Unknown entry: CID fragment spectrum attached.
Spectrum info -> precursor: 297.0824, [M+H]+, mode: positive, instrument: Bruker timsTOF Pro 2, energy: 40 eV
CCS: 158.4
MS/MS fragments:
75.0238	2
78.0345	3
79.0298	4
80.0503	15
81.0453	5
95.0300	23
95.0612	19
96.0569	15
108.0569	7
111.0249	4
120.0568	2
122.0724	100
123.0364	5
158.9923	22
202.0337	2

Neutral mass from [M+H]+: 297.0824 - 1.0073 = 296.0751 Da.
With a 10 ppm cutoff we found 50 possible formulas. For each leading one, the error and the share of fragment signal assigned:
C9H14F2N4O3S -1.2 ppm, 100%
C12H13FN4O2S +2.7 ppm, 100%
C10H15F2N2O4P +4.6 ppm, 100%
Fragment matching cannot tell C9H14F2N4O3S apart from C12H13FN4O2S; the correct formula is C12H13FN4O2S (+2.7 ppm, RDBE 8).
Peak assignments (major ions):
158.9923 C6H4FO2S+, loss of C6H10N4
95.0300 C6H4F+, loss of C6H10N4O2S
Give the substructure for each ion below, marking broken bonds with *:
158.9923 *S(=O)(=O)c1ccccc1F
95.0300 *c1ccccc1F
These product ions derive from O=S(=O)(NCCNc1ncccn1)c1ccccc1F, molecular formula C12H13FN4O2S.
